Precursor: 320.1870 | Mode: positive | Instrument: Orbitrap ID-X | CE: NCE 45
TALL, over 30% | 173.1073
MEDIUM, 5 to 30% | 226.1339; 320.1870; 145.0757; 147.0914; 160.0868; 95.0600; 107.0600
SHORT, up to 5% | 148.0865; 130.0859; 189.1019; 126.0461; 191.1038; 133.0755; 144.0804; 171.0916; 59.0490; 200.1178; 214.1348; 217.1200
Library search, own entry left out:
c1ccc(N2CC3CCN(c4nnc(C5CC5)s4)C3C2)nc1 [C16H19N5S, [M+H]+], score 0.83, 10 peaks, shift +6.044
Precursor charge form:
[M+H]+
Assigned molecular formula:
C19H21N5
Main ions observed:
226.1339 C14H16N3+; 173.1073 C11H13N2+; 145.0757 C9H9N2+
Putative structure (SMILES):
Cn1c(N2CCC3CN(c4ccccn4)CC32)nc2ccccc21
Compound:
1-methyl-2-[5-(pyridin-2-yl)-octahydropyrrolo[2,3-c]pyrrol-1-yl]-1H-1,3-benzodiazole
